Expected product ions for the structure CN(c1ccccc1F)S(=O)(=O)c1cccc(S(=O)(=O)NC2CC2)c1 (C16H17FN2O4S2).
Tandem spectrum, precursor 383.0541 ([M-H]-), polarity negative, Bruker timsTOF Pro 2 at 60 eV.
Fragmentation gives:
m/z 63.963; 0.74 / 91.995; 0.22 / 94.996; 0.14 / 119.004; 0.20 / 123.999; 0.29 / 124.057; 1.00 / 138.986; 0.12 / 139.993; 0.66 / 141.001; 0.60 / 160.022; 0.09 / 195.037; 0.29 / 223.985; 0.19
CCS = 179.9
